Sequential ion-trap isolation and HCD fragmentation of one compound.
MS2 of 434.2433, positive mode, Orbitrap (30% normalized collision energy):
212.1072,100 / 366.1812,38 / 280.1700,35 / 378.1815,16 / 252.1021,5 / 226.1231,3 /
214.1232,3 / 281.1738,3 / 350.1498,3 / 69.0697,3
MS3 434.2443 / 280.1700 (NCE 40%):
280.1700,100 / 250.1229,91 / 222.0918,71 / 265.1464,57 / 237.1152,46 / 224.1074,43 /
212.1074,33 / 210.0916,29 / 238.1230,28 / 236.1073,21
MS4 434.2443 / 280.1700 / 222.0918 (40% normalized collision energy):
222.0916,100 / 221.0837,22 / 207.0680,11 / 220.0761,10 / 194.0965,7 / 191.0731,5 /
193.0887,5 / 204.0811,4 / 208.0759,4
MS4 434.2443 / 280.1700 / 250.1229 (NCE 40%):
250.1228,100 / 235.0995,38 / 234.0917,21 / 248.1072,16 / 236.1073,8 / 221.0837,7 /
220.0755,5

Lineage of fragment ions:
C26H32N3O3+, minus C7H10N2O2 gives C19H22NO+, minus C4H10 gives C15H12NO+
C26H32N3O3+, minus C7H10N2O2 gives C19H22NO+, minus C2H6 gives C17H16NO+
Which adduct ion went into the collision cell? [M+H]+. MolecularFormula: C26H31N3O3. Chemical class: Organoheterocyclic compounds > Benzopyrans > 1-benzopyrans. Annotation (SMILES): C=CC(C)(C)c1[nH]c2cc3c(cc2c1CC1NC(=O)C2CCCN2C1=O)C=CC(C)(C)O3. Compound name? Asperversiamide F. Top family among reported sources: Trichocomaceae.
